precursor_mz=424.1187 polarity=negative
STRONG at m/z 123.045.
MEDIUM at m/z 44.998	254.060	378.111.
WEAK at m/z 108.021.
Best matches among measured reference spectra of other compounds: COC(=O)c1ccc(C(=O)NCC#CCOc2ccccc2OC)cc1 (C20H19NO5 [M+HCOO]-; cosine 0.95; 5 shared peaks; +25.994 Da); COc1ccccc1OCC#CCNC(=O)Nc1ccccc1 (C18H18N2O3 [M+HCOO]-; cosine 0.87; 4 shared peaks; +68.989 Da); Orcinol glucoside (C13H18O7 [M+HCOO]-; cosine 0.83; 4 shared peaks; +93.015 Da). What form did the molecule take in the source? [M+HCOO]-. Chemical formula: C17H21N3O5S. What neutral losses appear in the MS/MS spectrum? CH2O2 (formic acid from the adduct) to 378.111. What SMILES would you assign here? COc1ccccc1OCCNS(=O)(=O)c1cc2n(c1)CCCNC2=O. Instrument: Orbitrap ID-X. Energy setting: 20% (normalized).
